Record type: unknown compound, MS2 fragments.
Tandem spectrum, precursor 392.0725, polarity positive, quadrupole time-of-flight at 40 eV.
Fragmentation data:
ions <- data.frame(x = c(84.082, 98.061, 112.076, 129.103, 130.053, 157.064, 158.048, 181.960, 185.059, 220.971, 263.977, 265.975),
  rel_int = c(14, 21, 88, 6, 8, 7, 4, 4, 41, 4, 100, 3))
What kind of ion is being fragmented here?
[M+H]+
What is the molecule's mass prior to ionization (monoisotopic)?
391.0644
Annotate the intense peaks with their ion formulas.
263.977 C10H7BrN3O+, 220.971 C9H6BrN2+, 129.103 C6H13N2O+, 112.076 C6H10NO+, 98.061 C5H8NO+, 84.082 C5H10N+
Assign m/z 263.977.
C10H7BrN3O+
Empirical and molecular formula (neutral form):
C16H18BrN5O2
Q: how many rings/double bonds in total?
10
functional_groups:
amide, urea, benzene ring, pyrazole, aryl bromide
SMILES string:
C1(N(C)C(=O)Nc2cnn(-c3ccccc3Br)c2)CC(C(N)=O)C1
